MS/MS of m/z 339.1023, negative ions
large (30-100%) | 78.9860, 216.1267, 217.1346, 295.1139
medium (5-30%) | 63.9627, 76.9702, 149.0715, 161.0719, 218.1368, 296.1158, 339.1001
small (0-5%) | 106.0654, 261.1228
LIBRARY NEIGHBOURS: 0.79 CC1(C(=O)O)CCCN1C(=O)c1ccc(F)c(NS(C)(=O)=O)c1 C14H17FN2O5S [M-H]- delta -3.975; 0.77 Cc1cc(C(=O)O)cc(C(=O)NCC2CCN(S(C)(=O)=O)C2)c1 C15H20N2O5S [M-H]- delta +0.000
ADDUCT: [M-H]-
FORMULA: C15H20N2O5S
FRAGMENTS: 295.1139 C14H19N2O3S-, 217.1346 C13H17N2O-, 161.0719 C9H9N2O-, 78.9860 CH3O2S-, 76.9702 CHO2S-
NEUTRAL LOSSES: CO2 (carbon dioxide) to 295.1139
GROUPS: carboxylic acid, amide, aniline nitrogen, sulfonamide, benzene ring, piperidine
SMILES: c1(C(=O)N2CCCC(C(=O)O)C2)ccc(C)c(NS(C)(=O)=O)c1
INSTRUMENT: Bruker timsTOF Pro 2
COLLISION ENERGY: 40 eV
CCS: 174.8
